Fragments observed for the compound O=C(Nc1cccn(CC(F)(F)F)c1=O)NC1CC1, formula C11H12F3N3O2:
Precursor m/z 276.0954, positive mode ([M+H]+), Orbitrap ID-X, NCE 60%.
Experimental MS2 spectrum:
             Peak m/z    Relative intensity
              219.038                     5
              199.031                    15
              193.058                    52
              173.052                   100
              165.063                     3
              163.048                    12
              153.046                    15
              143.041                     9
              125.051                     5
              123.055                     3
              110.047                    13
              109.040                    13
              105.045                     3
               98.040                     4
               93.045                     3
               82.052                     6
               81.045                    44
               67.042                     3
               58.065                     4
               56.049                     3
